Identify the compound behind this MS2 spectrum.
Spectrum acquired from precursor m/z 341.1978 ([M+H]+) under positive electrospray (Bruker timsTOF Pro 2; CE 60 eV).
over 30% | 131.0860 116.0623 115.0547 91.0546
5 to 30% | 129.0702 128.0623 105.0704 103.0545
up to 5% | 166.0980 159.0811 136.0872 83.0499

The [M+H]+ assignment implies a neutral mass of 341.1978 - 1.0073 = 340.1905 Da.
Taking C19H24N4O2 from the 37 candidates at 10 ppm (+1.8 ppm error, RDBE 10).
How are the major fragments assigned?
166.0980 C8H12N3O+, loss of C11H13NO
131.0860 C10H11+, loss of C9H14N4O2
129.0702 C10H9+, loss of C9H16N4O2
128.0623 C10H8+, loss of C9H17N4O2
116.0623 C9H8+, loss of C10H17N4O2
115.0547 C9H7+, loss of C10H18N4O2
105.0704 C8H9+, loss of C11H16N4O2
103.0545 C8H7+, loss of C11H18N4O2
91.0546 C7H7+, loss of C12H18N4O2; benzyl/tropylium
Possible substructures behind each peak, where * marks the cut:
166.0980 *CC1CCOC1c1nnc(C)[nH]1
131.0860 *c1cc(C)ccc1C1CC1
129.0702 *c1cc(C)ccc1C1CC1
116.0623 *c1ccc(C2CC2)c(*)c1
The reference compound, Cc1ccc(C2CC2)c(C(=O)NCC2CCOC2c2nnc(C)[nH]2)c1, has the formula C19H24N4O2.
